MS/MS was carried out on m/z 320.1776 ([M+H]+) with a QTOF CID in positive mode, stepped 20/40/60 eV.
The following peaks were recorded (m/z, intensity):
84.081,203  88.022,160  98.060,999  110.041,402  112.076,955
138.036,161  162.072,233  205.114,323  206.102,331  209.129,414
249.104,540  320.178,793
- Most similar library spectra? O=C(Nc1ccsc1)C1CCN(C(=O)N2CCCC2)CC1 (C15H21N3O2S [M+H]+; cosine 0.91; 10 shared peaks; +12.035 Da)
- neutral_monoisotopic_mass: 319.1696
- Candidate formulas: C17H22FN3O2 (+2.3 ppm), C17H25N3OS (-4.7 ppm), C11H24F3N3O4 (-4.9 ppm), C12H20F3N7 (-9.1 ppm); 23 CHNOPSFCl formulas within 10 ppm
- What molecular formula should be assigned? C17H22FN3O2
- Signature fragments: 84.081 = tetrahydropyridinium (piperidine type)
- Inferred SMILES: O=C(Nc1ccc(F)cc1)C1CCN(C(=O)N2CCCC2)CC1
